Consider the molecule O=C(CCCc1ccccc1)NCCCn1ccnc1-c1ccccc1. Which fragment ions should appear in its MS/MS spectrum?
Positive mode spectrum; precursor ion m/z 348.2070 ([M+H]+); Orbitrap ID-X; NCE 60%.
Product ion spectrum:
> 30 % | 147.0801
5–30 % | 91.0539,129.0696,145.0758,204.1382
≤ 5 % | 58.0649,119.0852,131.0601
